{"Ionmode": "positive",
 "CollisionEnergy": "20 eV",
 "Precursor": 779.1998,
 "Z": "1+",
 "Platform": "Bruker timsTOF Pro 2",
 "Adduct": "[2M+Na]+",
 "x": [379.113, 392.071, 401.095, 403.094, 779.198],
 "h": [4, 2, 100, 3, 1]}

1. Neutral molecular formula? C18H19FN2O4S
